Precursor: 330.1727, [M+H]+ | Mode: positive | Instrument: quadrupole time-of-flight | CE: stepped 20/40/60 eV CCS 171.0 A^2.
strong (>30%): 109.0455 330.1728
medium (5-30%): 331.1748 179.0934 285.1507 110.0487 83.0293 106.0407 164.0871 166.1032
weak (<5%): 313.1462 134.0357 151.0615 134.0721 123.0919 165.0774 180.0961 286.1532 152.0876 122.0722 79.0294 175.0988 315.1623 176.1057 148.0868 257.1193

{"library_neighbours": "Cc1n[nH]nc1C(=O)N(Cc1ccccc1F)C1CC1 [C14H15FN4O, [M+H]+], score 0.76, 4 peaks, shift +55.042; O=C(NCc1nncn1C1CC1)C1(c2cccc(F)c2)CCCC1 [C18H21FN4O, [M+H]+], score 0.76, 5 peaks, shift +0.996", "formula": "C17H20FN5O", "fragments": "313.1462 C17H18FN4O+; 285.1507 C16H18FN4+; 179.0934 C8H11N4O+; 166.1032 C10H13FN+; 164.0871 C10H11FN+; 151.0615 C6H7N4O+; 134.0357 C6H4N3O+; 109.0455 C7H6F+", "neutral_losses": "H3N (ammonia) to 313.1462; CH3NO (formamide (or NH3 + CO)) to 285.1507", "rdbe": "10", "smiles": "NC(=O)c1cncc(N2CCCN(Cc3ccccc3F)CC2)n1"}
